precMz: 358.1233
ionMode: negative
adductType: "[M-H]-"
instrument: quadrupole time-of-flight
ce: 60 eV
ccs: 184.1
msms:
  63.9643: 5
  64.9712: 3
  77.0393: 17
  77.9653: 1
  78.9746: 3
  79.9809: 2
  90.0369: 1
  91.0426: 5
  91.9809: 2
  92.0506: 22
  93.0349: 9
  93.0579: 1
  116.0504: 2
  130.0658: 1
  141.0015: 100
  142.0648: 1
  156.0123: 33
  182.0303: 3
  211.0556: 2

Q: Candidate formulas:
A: C18H21N3O3S (+0.6 ppm), C12H22N7O2PS (+3.5 ppm), C23H18FNO2 (-4.4 ppm), C15H20ClF2N5O (-5.2 ppm); 78 CHNOPSFCl formulas within 10 ppm
Q: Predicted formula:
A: C18H21N3O3S
Q: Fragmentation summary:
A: 156.0123 C6H6NO2S-, 141.0015 C6H5O2S-, 77.0393 C6H5-
Q: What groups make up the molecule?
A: amide; tertiary amine; sulfonamide; benzene ring
Q: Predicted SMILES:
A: NC(=O)C1c2ccccc2CCN1CCNS(=O)(=O)c1ccccc1
